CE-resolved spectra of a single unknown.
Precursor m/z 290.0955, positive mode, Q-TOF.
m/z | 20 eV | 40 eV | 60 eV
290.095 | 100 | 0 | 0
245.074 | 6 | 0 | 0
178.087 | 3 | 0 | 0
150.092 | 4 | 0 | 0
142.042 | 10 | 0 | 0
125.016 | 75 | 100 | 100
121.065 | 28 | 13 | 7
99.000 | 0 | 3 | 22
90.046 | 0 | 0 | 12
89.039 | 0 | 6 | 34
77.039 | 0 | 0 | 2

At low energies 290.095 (C16H17ClNO2+) dominates the spectrum; 125.016 (C7H6Cl+) does so at high energies.
{"adduct": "[M+H]+", "formula": "C16H16ClNO2", "smiles": "COc1ccc(CC(=O)NCc2cccc(Cl)c2)cc1"}
